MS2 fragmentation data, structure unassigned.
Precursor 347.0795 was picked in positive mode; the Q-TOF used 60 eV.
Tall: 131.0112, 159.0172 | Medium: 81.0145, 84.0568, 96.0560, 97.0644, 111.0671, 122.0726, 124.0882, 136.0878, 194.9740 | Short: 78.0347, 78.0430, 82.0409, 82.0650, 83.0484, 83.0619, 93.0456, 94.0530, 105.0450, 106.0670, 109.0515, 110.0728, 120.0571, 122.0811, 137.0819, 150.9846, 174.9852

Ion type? [M+H]+. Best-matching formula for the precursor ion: C13H14F3N4O2S+. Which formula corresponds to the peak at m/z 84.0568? C3H6N3+. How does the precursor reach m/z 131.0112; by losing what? C7H12N4O2S. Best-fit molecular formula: C13H13F3N4O2S. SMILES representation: Cc1nnc(CNS(=O)(=O)c2cc(F)c(F)c(F)c2)n1C1CC1.
